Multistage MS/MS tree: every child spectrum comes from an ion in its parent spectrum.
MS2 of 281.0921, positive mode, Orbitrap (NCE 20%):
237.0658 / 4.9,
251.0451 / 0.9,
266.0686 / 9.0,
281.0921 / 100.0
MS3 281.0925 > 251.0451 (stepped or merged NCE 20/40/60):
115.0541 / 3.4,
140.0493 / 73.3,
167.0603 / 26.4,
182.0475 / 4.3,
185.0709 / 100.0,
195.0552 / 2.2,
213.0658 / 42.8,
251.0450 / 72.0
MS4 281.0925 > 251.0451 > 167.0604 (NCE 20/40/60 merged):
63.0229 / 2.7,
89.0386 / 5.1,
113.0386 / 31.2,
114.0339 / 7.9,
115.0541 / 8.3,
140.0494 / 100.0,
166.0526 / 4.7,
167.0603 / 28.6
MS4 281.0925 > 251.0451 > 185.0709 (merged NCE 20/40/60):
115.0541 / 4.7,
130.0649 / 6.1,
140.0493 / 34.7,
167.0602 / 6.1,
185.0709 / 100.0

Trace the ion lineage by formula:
C16H13N2O3+ -(C2H6)-> C14H7N2O3+
What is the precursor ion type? [M+H]+
Proposed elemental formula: C16H12N2O3
Write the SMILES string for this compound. COc1c(OC)c2nccc3c4ccccc4n(c1=O)c23
Can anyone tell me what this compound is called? 4,5-DIMETHOXYCANTHIN-6-ONE
Primary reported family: Simaroubaceae
